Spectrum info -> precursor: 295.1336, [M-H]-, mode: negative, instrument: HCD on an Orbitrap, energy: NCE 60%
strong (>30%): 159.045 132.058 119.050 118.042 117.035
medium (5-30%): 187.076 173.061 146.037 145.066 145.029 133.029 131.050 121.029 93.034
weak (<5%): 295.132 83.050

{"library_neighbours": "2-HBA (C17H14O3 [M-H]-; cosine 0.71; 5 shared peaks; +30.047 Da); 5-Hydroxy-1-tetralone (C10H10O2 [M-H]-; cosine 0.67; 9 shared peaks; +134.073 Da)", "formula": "C19H20O3", "fragments": "159.045 C10H7O2-, 119.050 C8H7O-, 117.035 C8H5O-", "rdbe": "10", "smiles": "O=C(C=Cc1ccc(O)cc1)CCCCc1ccc(O)cc1"}
